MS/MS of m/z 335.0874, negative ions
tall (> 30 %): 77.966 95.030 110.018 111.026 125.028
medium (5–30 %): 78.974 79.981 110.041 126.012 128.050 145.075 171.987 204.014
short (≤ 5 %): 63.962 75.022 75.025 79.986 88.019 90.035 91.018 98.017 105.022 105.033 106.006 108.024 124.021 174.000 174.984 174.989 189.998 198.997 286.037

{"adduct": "[M-H]-", "candidate_formulas": "C16H17FN2O3S (+0.8 ppm), C12H20ClF3O5 (-1.4 ppm), C10H22ClFN2O5S (+7.4 ppm); 92 CHNOPSFCl formulas within 10 ppm", "formula": "C16H17FN2O3S", "name": "N-[(1R,2R)-1-amino-2,3-dihydro-1H-inden-2-yl]-4-fluoro-2-methoxybenzene-1-sulfonamide", "smiles": "NC1c2ccccc2CC1NS(=O)(=O)c1ccc(F)cc1OC", "instrument": "Bruker timsTOF Pro 2", "collision_energy": "60 eV", "ccs": "173.3"}
